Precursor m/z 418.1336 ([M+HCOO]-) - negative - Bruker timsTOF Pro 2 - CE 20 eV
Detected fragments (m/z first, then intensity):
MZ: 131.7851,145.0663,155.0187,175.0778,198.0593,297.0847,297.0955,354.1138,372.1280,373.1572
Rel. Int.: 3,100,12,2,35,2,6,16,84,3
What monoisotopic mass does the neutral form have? 373.1348. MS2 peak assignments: 372.1280 C20H22NO4S-, 198.0593 C9H12NO2S-, 155.0187 C7H7O2S-, 145.0663 C10H9O-. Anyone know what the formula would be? C20H23NO4S. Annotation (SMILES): c1cc(S(C)(=O)=O)ccc1CN(C)C(=O)C1(O)CCc2ccccc2C1. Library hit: 2-hydroxy-N-[(4-methanesulfonylphenyl)methyl]-N-methyl-1,2,3,4-tetrahydronaphthalene-2-carboxamide.
